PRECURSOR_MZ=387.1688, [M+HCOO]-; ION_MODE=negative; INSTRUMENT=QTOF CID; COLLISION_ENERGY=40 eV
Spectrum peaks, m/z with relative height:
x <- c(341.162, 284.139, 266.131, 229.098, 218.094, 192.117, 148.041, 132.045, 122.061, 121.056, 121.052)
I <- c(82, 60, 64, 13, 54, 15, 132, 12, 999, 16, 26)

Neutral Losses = CH2O2 (formic acid from the adduct) to 341.162
Formula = C18H22N4O3
Smiles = N(C(=O)C1CCC(=O)N(C)C1c1cnn(C)c1)c1cc(C)ccc1O
